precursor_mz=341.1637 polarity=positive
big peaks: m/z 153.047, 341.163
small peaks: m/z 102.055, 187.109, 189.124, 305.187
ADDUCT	[M+H]+
FORMULA	C17H25ClN2O3
FRAGMENTS	153.047 C9H10Cl+, 102.055 C4H8NO2+
RDBE	6
SMILES	Cc1cc(Cl)cc(C)c1CN1CCOC(CN(C)CC(=O)O)C1
INSTRUMENT	Bruker timsTOF Pro 2
COLLISION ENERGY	20 eV
CCS	179.1
